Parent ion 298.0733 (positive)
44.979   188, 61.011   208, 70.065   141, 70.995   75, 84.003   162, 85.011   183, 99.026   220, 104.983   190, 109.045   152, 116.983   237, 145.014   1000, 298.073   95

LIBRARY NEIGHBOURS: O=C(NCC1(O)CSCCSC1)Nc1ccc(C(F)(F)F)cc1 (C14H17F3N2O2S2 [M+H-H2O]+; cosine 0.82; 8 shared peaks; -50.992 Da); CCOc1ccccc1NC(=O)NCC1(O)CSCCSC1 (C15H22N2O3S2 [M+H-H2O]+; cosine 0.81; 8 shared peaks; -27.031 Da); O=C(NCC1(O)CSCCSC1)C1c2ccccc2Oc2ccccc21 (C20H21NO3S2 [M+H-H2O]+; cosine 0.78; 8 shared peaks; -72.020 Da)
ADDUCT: [M+H-H2O]+
CANDIDATE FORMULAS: C14H18FNO2S2 (+0.9 ppm), C10H14F4N3O2P (+1.9 ppm), C11H11F2N5O4 (-4.2 ppm), C10H19Cl2N3O4 (+4.2 ppm); 28 CHNOPSFCl formulas within 5 ppm
FORMULA: C14H18FNO2S2
DIAGNOSTIC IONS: 109.045 = fluorobenzyl
SMILES: O=C(Cc1ccc(F)cc1)NCC1(O)CSCCSC1
INSTRUMENT: Orbitrap ID-X, MSn scans merged into one pseudo-MS2
COLLISION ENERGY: NCE 20/30/40/60 merged
